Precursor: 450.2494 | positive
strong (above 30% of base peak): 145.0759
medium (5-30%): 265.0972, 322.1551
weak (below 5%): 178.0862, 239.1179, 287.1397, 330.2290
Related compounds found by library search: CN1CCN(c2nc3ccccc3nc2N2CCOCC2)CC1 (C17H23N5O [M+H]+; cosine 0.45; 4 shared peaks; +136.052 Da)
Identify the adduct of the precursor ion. [M+H]+
What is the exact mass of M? 449.2427
Provide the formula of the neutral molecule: C25H31N5O3
Formula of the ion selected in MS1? C25H32N5O3+
Which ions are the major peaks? 322.1551 C19H20N3O2+, 265.0972 C16H13N2O2+, 145.0759 C9H9N2+
Name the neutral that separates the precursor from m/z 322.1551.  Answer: C6H12N2O
Structure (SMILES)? Cc1ccc2nc(COc3ccccc3C(=O)NCCCN3CCCC(C(N)=O)C3)cn2c1
Instrument: Orbitrap ID-X
Which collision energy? 30% (normalized)
